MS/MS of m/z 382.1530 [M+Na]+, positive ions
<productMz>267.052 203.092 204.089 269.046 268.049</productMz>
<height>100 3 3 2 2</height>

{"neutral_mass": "359.1627", "formula": "C14H25N5O4S", "precursor_ion": "C14H25N5NaO4S+", "fragments": "267.052 C8H12N4NaO3S+", "rdbe": "5", "smiles": "COCc1nc2n(n1)CCCC2NS(=O)(=O)N1CC(C)OC(C)C1", "name": "N-[2-(methoxymethyl)-5H,6H,7H,8H-[1,2,4]triazolo[1,5-a]pyridin-8-yl]-2,6-dimethylmorpholine-4-sulfonamide", "instrument": "Bruker timsTOF Pro 2", "collision_energy": "40 eV", "ccs": "190.1"}
